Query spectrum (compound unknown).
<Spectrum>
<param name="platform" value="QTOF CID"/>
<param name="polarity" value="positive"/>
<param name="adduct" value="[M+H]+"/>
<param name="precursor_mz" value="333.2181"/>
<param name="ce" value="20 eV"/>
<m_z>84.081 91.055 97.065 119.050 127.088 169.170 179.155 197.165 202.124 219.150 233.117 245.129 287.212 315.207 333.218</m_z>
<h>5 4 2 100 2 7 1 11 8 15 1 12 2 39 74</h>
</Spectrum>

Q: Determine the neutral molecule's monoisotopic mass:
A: 332.2100
Q: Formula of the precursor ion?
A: C19H29N2O3+
Q: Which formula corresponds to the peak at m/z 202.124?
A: C13H16NO+
Q: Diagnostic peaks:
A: 84.081 = tetrahydropyridinium (piperidine type)
Q: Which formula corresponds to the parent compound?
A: C19H28N2O3
Q: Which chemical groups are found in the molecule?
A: amide; alcohol; benzene ring; piperidine
Q: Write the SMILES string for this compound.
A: CCCC(C)(O)C(=O)NC1CCN(C(=O)c2ccc(C)cc2)CC1
